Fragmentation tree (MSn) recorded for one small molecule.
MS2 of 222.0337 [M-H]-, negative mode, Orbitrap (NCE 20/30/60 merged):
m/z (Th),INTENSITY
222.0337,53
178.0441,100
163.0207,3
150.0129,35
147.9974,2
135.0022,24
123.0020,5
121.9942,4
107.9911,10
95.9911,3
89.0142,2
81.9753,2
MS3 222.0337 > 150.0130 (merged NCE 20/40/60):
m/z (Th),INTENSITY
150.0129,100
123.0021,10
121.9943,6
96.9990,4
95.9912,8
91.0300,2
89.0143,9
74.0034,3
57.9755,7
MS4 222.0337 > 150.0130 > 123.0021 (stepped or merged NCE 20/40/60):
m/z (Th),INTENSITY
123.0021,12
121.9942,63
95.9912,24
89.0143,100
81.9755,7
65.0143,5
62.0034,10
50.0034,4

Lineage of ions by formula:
C9H8N3O2S- -(C3H4O2)-> C6H4N3S- -(CHN)-> C5H3N2S-
Formula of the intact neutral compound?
C9H9N3O2S
Deduced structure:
CC(Nc1ncnc2sccc12)C(=O)O
